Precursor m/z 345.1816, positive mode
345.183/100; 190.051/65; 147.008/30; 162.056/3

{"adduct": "[M+H]+", "candidate_formulas": "C12H21F5N6 (-1.3 ppm), C19H24N2O4 (+2.1 ppm), C9H22F2N8O4 (+3.2 ppm), C16H28N2O4S (-7.7 ppm), C14H22F2N6O2 (-8.4 ppm); 53 CHNOPSFCl formulas within 10 ppm", "formula": "C19H24N2O4", "fragments": "190.051 C10H8NO3+; 162.056 C9H8NO2+; 147.008 C8H3O3+", "smiles": "C1CC2(CCO1)CCN(C(=O)c1ccc3c(c1)C(=O)NCCO3)CC2", "instrument": "Bruker timsTOF Pro 2", "collision_energy": "20/40/60 eV combined", "ccs": "187.7"}
